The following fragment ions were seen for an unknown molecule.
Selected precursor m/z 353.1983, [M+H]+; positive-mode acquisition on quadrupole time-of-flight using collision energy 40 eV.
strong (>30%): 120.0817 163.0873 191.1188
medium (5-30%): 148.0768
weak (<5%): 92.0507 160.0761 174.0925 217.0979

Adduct [M+H]+ -> M = 353.1983 - 1.0073 = 352.1910 Da
Accurate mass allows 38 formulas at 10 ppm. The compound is C20H24N4O2 (+3.1 ppm, 11 rings plus double bonds).
Fragment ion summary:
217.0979 C12H13N2O2+, loss of C8H12N2
191.1188 C11H15N2O+, loss of C9H10N2O
163.0873 C9H11N2O+, loss of C11H14N2O
148.0768 C9H10NO+, loss of C11H15N3O
120.0817 C8H10N+, loss of C12H15N3O2
Assign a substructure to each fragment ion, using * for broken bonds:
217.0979 *C(=O)N1CC2CC(C1)c1cccc(=O)n1C2
191.1188 *N1CC2CC(C1)c1cccc(=O)n1C2
163.0873 *C(=O)NCCc1ncccc1C
148.0768 *C1CC(*)c2cccc(=O)n2C1
Record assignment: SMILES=Cc1cccnc1CCNC(=O)N1CC2CC(C1)c1cccc(=O)n1C2; formula=C20H24N4O2
